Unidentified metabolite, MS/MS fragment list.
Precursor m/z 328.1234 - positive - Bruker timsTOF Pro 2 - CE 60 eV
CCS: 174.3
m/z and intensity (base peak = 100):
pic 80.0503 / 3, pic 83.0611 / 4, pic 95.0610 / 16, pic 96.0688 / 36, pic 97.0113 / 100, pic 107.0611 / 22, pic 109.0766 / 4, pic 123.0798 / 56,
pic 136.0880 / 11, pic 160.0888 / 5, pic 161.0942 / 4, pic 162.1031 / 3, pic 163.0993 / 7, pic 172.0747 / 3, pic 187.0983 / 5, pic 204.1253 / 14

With [M+H]+ as the ion type, we get M = 328.1234 - 1.0073 = 327.1161.
Elemental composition C16H17N5OS (+2.3 ppm, RDBE 11), picked from 50 formulas within 10 ppm.
Observed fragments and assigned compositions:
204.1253 C10H14N5+, loss of C6H4OS
187.0983 C10H11N4+, loss of C6H7NOS
107.0611 C6H7N2+, loss of C10H11N3OS
97.0113 C5H5S+, loss of C11H13N5O
95.0610 C5H7N2+, loss of C11H11N3OS
The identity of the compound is c1c(C)nn(-c2nc(C)cc(C)n2)c1NC(=O)Cc1cccs1, formula C16H17N5OS.
Caveat: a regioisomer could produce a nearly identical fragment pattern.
